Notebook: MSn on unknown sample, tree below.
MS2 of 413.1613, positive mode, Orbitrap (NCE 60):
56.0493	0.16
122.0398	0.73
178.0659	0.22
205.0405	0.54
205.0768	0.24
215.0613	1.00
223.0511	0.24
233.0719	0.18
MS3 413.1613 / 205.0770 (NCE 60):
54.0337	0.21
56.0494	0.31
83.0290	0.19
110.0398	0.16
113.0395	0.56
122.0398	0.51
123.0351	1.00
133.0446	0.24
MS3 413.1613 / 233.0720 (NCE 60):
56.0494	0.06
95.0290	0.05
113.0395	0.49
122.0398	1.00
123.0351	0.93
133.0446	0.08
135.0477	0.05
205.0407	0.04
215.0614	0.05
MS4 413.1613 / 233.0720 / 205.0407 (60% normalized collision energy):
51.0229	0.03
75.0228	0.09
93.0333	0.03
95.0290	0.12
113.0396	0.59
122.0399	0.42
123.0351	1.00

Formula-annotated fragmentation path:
C21H22FN4O4+, minus C10H12N2O3 gives C11H10FN2O+
C21H22FN4O4+, minus C9H12N2O2 gives C12H10FN2O2+, minus C2H4 gives C10H6FN2O2+
adduct: [M+H]+
formula: C21H21FN4O4
smiles: CCOc1cn(-c2ccc(F)cc2)nc1C(=O)N1CCN(C(=O)c2ccco2)CC1
